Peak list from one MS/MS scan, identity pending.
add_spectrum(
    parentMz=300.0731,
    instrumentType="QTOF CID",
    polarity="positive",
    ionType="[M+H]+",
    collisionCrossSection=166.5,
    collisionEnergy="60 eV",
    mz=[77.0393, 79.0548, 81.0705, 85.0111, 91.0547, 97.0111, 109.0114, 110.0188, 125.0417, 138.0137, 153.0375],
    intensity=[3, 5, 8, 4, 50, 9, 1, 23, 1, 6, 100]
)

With [M+H]+ as the ion type, we get M = 300.0731 - 1.0073 = 299.0658.
10 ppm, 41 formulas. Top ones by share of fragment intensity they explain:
C13H15ClFN3S -0.3 ppm, 100%
C13H17NO3S2 +2.8 ppm, 100%
C11H14FN5S2 -5.5 ppm, 100%
C14H10FN5S +5.8 ppm, 100%
Fragment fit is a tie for C13H17NO3S2 and C11H14FN5S2. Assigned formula C13H17NO3S2 (+2.8 ppm, RDBE 6).
Major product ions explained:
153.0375 C8H9OS+, loss of C5H9NO2S
138.0137 C7H6OS+, loss of C6H12NO2S
110.0188 C6H6S+, loss of C7H12NO3S
97.0111 C5H5S+, loss of C8H13NO3S
85.0111 C4H5S+, loss of C9H13NO3S
Fragment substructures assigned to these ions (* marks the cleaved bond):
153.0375 *C(=O)c1cc(CC)c(C)s1
97.0111 *c1cc(*)c(C)s1
85.0111 *C1(*)CCSC1
Best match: S1CCC(NC(=O)c2cc(CC)c(C)s2)(C(=O)O)C1 [C13H17NO3S2]
